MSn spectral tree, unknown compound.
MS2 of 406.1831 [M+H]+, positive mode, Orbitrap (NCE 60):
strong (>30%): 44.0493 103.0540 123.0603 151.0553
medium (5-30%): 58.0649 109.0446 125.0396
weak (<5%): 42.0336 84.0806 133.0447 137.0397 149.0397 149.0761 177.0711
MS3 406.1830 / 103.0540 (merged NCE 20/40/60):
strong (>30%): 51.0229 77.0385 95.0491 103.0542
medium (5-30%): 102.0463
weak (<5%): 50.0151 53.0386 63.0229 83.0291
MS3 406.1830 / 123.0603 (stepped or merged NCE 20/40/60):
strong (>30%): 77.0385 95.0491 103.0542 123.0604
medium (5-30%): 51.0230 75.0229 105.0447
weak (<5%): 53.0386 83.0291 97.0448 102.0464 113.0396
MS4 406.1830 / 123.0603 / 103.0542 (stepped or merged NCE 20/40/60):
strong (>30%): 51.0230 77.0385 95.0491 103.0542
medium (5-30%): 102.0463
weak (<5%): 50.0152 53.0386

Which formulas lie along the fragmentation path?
C22H26F2NO4+, minus C14H19F2NO4 gives C8H7+
C22H26F2NO4+, minus C14H18FNO4 gives C8H8F+, minus FH gives C8H7+
- Formula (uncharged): C22H25F2NO4
- What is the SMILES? C(NCC(O)C1CCc2cc(F)ccc2O1)C(O)C1CCc2cc(F)ccc2O1
- Substance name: Levonebivolol
